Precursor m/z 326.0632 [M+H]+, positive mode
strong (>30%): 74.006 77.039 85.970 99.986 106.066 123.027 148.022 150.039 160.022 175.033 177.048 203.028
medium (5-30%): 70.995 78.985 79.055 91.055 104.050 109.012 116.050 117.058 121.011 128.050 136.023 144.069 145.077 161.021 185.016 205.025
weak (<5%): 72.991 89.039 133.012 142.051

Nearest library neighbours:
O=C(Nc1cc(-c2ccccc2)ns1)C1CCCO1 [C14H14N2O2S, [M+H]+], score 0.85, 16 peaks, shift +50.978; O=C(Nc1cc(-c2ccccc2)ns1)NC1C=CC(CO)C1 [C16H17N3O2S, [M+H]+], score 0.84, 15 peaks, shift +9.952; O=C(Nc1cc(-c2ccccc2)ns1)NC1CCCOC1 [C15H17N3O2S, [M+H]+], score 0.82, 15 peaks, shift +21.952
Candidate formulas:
C13H15N3O3S2 (+1.4 ppm), C10H19ClF3NOS2 (+3.2 ppm), C13H9F6NO2 (+6.7 ppm), C11H14F3N3OS2 (+8.9 ppm); 81 CHNOPSFCl formulas within 10 ppm
Predicted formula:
C13H15N3O3S2
Class-specific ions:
77.039 = phenyl
Elucidated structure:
CS(=O)(=O)CCNC(=O)Nc1cc(-c2ccccc2)ns1
Instrument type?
Bruker timsTOF Pro 2
Which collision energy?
60 eV
CCS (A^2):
173.9
